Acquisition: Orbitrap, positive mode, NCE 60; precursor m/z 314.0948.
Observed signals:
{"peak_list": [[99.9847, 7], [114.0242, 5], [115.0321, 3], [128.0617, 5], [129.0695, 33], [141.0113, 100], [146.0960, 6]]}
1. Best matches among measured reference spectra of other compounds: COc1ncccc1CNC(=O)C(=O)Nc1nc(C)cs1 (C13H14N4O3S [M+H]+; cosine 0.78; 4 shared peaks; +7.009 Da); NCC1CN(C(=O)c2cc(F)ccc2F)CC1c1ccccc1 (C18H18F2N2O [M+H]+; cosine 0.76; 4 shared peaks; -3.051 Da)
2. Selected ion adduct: [M+H]+
3. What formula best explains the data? C16H15N3O2S
4. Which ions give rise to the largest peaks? 146.0960 C10H12N+, 141.0113 C5H5N2OS+, 129.0695 C10H9+, 128.0617 C10H8+, 114.0242 C4H6N2S+
5. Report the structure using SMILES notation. C1CC2C(=O)N(c3cc(C)ns3)C(=O)N2C1c1ccccc1
